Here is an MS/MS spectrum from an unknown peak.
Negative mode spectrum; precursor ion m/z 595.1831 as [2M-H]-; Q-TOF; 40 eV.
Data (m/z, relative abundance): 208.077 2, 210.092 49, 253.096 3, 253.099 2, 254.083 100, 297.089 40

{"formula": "C16H14N2O4", "smiles": "NC(=O)C(NC(=O)c1ccc(C(=O)O)cc1)c1ccccc1", "name": "4-{[carbamoyl(phenyl)methyl]carbamoyl}benzoic acid"}
